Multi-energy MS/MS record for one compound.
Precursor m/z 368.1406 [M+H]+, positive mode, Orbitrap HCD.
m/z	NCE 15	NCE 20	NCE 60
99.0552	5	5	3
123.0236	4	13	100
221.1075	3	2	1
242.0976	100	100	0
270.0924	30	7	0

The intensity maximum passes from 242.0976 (C15H13FNO+) at low energy to 123.0236 (C7H4FO+) at high energy.
Fragments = 270.0924 C16H13FNO2+; 242.0976 C15H13FNO+; 123.0236 C7H4FO+
Formula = C20H18FN3O3
Smiles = Cc1cc(NC(=O)C(Cc2ccccc2)NC(=O)c2ccccc2F)no1
